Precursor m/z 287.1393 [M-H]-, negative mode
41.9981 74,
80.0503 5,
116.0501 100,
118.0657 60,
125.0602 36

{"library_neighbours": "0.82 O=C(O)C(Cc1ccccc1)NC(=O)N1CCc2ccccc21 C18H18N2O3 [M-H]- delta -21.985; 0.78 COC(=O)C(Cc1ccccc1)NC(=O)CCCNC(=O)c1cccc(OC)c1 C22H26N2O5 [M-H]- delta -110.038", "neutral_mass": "288.1474", "candidate_formulas": "C12H24F3O2P (-0.1 ppm), C10H21N6O2P (+0.7 ppm), C11H20F4N2O2 (+1.7 ppm), C14H22F2N2S (-2.1 ppm), C16H20N2O3 (-2.8 ppm); 11 CHNOPSFCl formulas within 5 ppm", "formula": "C16H20N2O3", "fragments": "125.0602 C7H9O2-; 118.0657 C8H8N-; 116.0501 C8H6N-; 80.0503 C5H6N-; 41.9981 CNO-", "rdbe": "8", "groups": "carboxylic acid; urea; benzene ring", "smiles": "O=C(NC1(C(=O)O)CCCCC1)N1CCc2ccccc21", "instrument": "Orbitrap ID-X", "collision_energy": "NCE 60%"}
